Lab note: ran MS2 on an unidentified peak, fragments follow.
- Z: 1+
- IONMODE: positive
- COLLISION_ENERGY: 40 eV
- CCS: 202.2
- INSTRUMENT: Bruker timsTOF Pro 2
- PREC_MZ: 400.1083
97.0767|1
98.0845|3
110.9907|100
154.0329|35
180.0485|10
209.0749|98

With [M+H]+ as the ion type, we get M = 400.1083 - 1.0073 = 399.1010.
My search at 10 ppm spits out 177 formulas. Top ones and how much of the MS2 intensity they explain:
C18H14F5N3O2 +1.0 ppm, 100%
C13H12F3N9O3 -1.2 ppm, 100%
C18H17N5O4S +2.3 ppm, 100%
Fragment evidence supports C18H17N5O4S and C18H14F5N3O2 equally; accepted formula C18H17N5O4S at +2.3 ppm with RDBE 13.
Annotated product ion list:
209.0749 C10H13N2OS+, loss of C8H5N3O3
180.0485 C9H10NOS+, loss of C9H8N4O3
154.0329 C7H8NOS+, loss of C11H10N4O3
110.9907 C5H3OS+, loss of C13H15N5O3
98.0845 C5H10N2+, loss of C13H8N3O4S
For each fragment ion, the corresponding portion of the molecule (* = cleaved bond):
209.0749 *CN1CCN(C(=O)c2cccs2)CC1
180.0485 *CCN(CC*)C(=O)c1cccs1
110.9907 *C(=O)c1cccs1
98.0845 *CN1CCN(*)CC1
What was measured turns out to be O=C(c1cccs1)N1CCN(Cc2nnc(-c3ccc([N+](=O)[O-])cc3)o2)CC1, i.e. C18H17N5O4S.
